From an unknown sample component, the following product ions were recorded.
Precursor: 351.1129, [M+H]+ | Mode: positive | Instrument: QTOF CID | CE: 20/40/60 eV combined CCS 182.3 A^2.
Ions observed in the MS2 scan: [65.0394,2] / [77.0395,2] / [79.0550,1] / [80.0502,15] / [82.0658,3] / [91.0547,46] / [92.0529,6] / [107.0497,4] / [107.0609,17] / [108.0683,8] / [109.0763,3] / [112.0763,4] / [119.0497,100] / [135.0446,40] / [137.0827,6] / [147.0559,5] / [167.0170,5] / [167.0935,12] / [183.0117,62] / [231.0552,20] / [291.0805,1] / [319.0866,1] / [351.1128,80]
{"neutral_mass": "350.1049", "precursor_ion": "C15H19N4O4S+", "fragments": "183.0117 C8H7O3S+; 119.0497 C8H7O+; 107.0609 C6H7N2+; 91.0547 C7H7+; 80.0502 C5H6N+", "diagnostic_ions": "91.0547 = benzyl/tropylium; 77.0395 = phenyl", "formula": "C15H18N4O4S", "rdbe": "9", "groups": "methoxy; sulfonamide; benzene ring; pyrrolidine", "smiles": "COC1CN(S(=O)(=O)c2ccc3c(c2)CCO3)CC1c1c[nH]nn1"}
